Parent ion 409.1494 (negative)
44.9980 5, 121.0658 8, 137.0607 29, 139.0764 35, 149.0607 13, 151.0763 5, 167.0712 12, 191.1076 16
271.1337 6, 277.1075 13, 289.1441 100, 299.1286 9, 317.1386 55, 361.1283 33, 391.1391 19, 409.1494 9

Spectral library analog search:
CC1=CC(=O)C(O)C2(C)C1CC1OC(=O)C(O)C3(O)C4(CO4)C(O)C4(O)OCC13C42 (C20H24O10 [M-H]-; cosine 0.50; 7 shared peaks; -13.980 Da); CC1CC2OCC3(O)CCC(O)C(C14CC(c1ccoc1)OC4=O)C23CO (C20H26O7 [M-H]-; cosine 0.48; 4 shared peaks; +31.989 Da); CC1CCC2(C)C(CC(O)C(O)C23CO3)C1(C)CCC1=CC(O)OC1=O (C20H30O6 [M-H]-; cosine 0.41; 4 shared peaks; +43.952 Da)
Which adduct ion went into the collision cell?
[M-H]-
From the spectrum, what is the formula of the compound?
C20H26O9
Natural-product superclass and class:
Terpenoids; Triterpenoids
Common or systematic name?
13,21-dihydroeurycomanone
Report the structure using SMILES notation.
CC1=CC(=O)C(O)C2(C)C1CC1OC(=O)C(O)C3(O)C(C)C(O)C4(O)OCC13C42
MS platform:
Orbitrap ID-X, MSn scans merged into one pseudo-MS2
Collision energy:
merged NCE 15/20/40/60
